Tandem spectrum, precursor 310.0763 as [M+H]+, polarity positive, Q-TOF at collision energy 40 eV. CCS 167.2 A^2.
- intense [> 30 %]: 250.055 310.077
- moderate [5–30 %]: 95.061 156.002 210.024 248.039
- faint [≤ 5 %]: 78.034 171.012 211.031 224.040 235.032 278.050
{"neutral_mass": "309.0680", "fragments": "250.055 C12H10ClFN3+, 248.039 C12H8ClFN3+, 210.024 C9H6ClFN3+", "formula": "C14H13ClFN3O2", "rdbe": "9", "groups": "ester; methoxy; benzene ring; aryl fluoride; aryl chloride", "name": "methyl 3-(4-chloro-2-fluorophenyl)-5H,6H,7H,8H-[1,2,4]triazolo[4,3-a]pyridine-7-carboxylate", "smiles": "COC(=O)C1CCn2c(nnc2-c2ccc(Cl)cc2F)C1"}
